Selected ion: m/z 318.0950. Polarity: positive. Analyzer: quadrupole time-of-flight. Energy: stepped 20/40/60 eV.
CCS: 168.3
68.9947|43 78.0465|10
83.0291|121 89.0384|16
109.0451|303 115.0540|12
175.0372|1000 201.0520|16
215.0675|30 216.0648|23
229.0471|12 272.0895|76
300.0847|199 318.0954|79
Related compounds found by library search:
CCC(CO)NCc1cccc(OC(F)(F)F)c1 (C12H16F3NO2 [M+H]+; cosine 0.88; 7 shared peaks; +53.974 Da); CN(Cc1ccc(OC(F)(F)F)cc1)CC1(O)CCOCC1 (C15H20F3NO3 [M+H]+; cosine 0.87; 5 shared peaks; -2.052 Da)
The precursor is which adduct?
[M+H]+
So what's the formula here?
C14H14F3NO4
Determine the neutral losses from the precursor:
H2O (water) to 300.0847, CH2O2 (formic acid (or H2O + CO)) to 272.0895
Molecular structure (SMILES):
CN(Cc1cccc(OC(F)(F)F)c1)C(=O)C1CC1C(=O)O
